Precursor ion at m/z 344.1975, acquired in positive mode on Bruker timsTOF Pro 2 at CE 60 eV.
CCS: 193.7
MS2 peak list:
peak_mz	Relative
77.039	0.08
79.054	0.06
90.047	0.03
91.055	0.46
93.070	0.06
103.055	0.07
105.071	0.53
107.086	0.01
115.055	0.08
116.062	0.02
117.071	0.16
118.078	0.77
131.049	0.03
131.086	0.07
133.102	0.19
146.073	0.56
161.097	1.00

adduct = [M+H]+
formula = C19H25N3O3
smiles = C(NC(=O)c1ccc(C(C)(C)C)cc1)C(=O)N(C)c1c(C)noc1C
